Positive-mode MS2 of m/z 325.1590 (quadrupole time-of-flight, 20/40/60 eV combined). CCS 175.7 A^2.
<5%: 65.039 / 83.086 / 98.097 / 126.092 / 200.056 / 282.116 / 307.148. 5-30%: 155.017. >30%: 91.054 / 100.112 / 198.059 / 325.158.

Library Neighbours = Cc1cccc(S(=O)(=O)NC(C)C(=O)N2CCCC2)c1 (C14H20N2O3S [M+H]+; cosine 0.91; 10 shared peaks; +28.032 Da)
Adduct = [M+H]+
Candidate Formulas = C16H24N2O3S (+3.0 ppm), C18H22F2O3 (-6.1 ppm), C16H21FN2O4 (+9.8 ppm); 39 CHNOPSFCl formulas within 10 ppm
Formula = C16H24N2O3S
Groups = amide; sulfonamide; benzene ring; piperidine
Smiles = C1CCCN(C(=O)C(C)NS(=O)(=O)c2cccc(C)c2)C1C
